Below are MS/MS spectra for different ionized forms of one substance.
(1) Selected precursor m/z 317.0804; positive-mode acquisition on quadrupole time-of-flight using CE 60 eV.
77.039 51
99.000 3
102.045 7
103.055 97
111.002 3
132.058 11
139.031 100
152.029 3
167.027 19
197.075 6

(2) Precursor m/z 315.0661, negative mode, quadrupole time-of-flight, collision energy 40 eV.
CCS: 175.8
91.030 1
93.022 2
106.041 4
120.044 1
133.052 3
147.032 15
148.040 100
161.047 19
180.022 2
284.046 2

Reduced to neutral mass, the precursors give 316.0731 from 317.0804 as [M+H]+, 316.0734 from 315.0661 as [M-H]-.
- Based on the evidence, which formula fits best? C15H13ClN4O2
- Top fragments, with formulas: from the [M+H]+ precursor, 152.029 C8H7ClN+, 111.002 C6H4Cl+, 103.055 C8H7+, 77.039 C6H5+
- Best-matching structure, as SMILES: Cc1noc2ncnc(NCc3cc(Cl)cc4c3OCC4)c12
- Putative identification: N-[(5-chloro-2,3-dihydro-1-benzofuran-7-yl)methyl]-3-methyl-[1,2]oxazolo[5,4-d]pyrimidin-4-amine
